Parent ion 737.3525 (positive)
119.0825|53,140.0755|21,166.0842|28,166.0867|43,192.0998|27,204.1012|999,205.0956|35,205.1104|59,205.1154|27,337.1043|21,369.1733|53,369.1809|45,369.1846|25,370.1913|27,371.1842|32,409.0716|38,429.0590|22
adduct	[2M+H]+
formula	C21H24N2O4
precursor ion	C42H49N4O8+
smiles	CCOc1ccccc1C(=O)NC(C)c1ccc2c(c1)OC(CC)C(=O)N2
instrument	Bruker timsTOF Pro 2
collision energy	40 eV
ccs	262.4
